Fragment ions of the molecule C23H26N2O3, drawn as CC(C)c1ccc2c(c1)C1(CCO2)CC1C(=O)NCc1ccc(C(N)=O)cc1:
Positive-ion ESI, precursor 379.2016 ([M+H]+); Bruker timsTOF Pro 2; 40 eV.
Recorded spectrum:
320.1288 11 C20H18NO3+
187.0754 46 C12H11O2+
186.0679 8 C12H10O2+
169.0646 5 C12H9O+
159.0809 16 C11H11O+
157.0648 5 C11H9O+
134.0604 100 C8H8NO+
106.0654 76 C7H8N+
Collision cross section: 194.3
